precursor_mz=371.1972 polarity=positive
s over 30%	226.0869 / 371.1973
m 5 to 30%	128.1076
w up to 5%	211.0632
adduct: [M+H]+
formula: C21H26N2O4
fragments: 226.0869 C14H12NO2+; 128.1076 C7H14NO+
smiles: c1(C(=O)NCC2(CCO)CCOC2)ccccc1Nc1ccccc1OC
instrument: Bruker timsTOF Pro 2
collision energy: 20 eV
ccs: 193.1
